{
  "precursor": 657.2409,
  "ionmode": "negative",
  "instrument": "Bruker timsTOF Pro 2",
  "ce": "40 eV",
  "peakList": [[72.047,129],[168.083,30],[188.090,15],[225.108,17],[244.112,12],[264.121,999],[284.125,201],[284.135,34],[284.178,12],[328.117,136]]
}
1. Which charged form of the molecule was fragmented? [2M-H]-
2. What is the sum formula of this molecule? C16H18F3NO3
3. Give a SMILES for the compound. C1CCC(NC(=O)C(C)C(=O)O)C1c1ccccc1C(F)(F)F
